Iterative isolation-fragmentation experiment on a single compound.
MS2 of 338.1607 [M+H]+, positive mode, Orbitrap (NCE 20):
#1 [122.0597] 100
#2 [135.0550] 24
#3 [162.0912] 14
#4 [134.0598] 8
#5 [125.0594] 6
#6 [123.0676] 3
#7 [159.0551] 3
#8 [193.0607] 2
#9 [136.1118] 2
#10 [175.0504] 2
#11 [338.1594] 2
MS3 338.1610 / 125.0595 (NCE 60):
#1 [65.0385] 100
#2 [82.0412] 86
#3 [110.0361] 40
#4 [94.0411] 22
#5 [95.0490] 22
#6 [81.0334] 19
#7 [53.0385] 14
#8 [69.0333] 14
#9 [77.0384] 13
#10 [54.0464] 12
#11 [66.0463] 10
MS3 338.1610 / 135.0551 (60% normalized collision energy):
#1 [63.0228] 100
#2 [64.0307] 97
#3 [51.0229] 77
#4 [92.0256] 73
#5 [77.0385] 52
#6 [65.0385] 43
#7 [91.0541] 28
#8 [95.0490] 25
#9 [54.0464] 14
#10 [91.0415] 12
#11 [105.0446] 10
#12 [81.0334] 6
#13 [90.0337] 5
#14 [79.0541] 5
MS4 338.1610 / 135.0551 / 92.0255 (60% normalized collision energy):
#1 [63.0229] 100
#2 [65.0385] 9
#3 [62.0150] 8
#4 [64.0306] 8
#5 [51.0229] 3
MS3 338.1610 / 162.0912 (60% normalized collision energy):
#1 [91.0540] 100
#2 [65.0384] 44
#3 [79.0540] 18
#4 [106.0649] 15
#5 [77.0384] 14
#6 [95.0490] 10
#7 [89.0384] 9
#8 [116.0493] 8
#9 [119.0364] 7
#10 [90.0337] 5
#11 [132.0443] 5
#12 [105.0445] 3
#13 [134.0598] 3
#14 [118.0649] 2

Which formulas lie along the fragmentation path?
C18H20N5O2+, minus C8H8N4O gives C10H12NO+
Formula	C18H19N5O2
Smiles	CCN(C(=O)c1nnn(-c2ccc(OC)cc2)n1)c1ccccc1C
